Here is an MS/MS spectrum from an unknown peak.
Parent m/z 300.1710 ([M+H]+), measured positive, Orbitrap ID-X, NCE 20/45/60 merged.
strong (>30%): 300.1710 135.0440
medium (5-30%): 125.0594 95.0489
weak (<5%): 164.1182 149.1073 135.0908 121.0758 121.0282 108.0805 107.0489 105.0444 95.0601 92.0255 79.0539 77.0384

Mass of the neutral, [M+H]+ basis: 300.1710 - 1.0073 = 299.1637 Da
Searched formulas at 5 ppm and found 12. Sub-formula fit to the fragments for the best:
C9H23ClFN7O +0.2 ppm, 86%
C17H21N3O2 +1.2 ppm, 99%
C14H22FN3O3 -2.7 ppm, 99%
C15H26NO3P -4.4 ppm, 93%
Candidate C17H21N3O2 preferred (+1.2 ppm, RDBE 9); candidates such as C14H22FN3O3 achieve the same coverage only with more heteroatom kinds.
Interpretation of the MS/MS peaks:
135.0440 C8H7O2+, loss of C9H15N3; methylenedioxybenzyl or methoxybenzoyl
107.0489 C7H7O+, loss of C10H15N3O
95.0489 C6H7O+, loss of C11H15N3O
Match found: C17H21N3O2 / COc1cccc(C(=O)N2CCCC(c3cncn3C)C2)c1
